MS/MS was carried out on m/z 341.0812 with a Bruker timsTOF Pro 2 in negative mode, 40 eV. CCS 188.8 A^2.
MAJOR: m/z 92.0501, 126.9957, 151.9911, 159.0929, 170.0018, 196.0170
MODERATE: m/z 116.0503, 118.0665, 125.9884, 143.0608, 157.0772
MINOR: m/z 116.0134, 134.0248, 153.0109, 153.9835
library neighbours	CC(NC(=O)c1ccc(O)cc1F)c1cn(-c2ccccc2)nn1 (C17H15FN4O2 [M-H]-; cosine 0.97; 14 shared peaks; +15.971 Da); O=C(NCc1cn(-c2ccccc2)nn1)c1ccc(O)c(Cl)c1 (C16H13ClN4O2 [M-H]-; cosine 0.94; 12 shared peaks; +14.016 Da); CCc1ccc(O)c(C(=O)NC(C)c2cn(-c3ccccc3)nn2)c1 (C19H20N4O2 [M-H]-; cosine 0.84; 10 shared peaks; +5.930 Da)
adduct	[M-H]-
candidate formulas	C17H15ClN4O2 (+0.4 ppm), C12H12F2N6O4 (-1.0 ppm), C13H13F3N6S (+3.0 ppm), C12H12F6N4O (-8.9 ppm); 102 CHNOPSFCl formulas within 10 ppm
formula	C17H15ClN4O2
precursor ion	C17H14ClN4O2-
rdbe	12
smiles	CC(NC(=O)c1ccc(O)c(Cl)c1)c1cn(-c2ccccc2)nn1
